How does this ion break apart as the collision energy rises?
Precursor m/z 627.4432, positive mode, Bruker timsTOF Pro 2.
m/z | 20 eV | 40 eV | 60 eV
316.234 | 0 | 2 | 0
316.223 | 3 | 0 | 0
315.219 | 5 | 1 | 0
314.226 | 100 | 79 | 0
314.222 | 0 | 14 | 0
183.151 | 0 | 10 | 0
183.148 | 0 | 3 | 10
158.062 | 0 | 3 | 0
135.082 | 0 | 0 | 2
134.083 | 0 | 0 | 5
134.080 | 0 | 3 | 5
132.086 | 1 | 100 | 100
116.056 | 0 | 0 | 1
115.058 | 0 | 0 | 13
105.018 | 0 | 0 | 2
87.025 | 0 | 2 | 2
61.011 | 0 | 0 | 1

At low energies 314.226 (C16H32N3OS+) dominates the spectrum; 132.086 (C6H14NS+) does so at high energies.
Question: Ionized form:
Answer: [2M+H]+
Question: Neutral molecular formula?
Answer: C16H31N3OS
Question: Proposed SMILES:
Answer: N1(C(=O)NC2CCC(CN(C)C)CC2)CCSCCC1C
